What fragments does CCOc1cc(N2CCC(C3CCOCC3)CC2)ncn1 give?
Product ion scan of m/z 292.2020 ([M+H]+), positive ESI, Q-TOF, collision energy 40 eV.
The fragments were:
81.0703	2	C6H9+
124.0509	26	C5H6N3O+
138.0667	4	C6H8N3O+
150.0667	4	C7H8N3O+
168.1388	3	C10H18NO+
178.0979	5	C9H12N3O+
220.1337	16
237.1599	2
264.1711	100	C14H22N3O2+
292.2022	5	C16H26N3O2+
Collision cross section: 177.5
